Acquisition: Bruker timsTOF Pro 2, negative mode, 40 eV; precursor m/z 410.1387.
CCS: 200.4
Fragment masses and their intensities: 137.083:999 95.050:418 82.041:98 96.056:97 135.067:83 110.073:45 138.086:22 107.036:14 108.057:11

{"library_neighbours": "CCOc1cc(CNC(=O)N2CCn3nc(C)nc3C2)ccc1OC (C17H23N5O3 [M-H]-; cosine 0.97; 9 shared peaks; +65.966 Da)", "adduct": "[M-H]-", "candidate_formulas": "C21H22ClN5O2 (-0.6 ppm), C11H28ClF2N7OS2 (+1.6 ppm), C14H27ClN5O5P (+5.2 ppm); 152 CHNOPSFCl formulas within 10 ppm", "formula": "C21H22ClN5O2", "rdbe": "13", "smiles": "c1ccc(OC)c(C(NC(=O)N2CCn3nc(C)nc3C2)c2ccccc2Cl)c1"}
